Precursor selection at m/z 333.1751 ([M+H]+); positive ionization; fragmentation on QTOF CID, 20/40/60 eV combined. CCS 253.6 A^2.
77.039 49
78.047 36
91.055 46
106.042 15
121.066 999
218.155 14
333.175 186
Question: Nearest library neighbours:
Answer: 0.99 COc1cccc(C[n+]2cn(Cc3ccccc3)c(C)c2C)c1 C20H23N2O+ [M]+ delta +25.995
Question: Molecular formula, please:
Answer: C17H24N4OS
Question: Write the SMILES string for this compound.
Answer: c1cc(OC)ccc1CN1CCC(CNc2nnc(C)s2)CC1
